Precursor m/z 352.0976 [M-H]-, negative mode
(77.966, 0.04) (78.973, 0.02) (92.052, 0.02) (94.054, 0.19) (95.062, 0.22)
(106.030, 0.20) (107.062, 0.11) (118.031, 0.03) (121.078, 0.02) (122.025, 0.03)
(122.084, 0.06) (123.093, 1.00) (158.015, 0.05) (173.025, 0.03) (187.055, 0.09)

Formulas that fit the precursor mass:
C15H19N3O5S (+0.9 ppm), C15H17ClFN5O2 (-1.7 ppm), C9H17F5N5O2P (+2.5 ppm), C16H21ClN3O2P (-3.2 ppm); 95 CHNOPSFCl formulas within 10 ppm
Which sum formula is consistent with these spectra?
C15H19N3O5S
Precursor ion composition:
C15H18N3O5S-
Peak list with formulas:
123.093 C7H11N2-, 106.030 C6H4NO-, 95.062 C5H7N2-
What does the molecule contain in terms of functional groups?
carboxylic acid, methoxy, aniline nitrogen, sulfonamide, benzene ring, pyrazole
Structure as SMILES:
CCn1nc(C)c(S(=O)(=O)Nc2cc(C(=O)O)ccc2OC)c1C
Instrument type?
Bruker timsTOF Pro 2
Collision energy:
60 eV
Collision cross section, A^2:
177.4
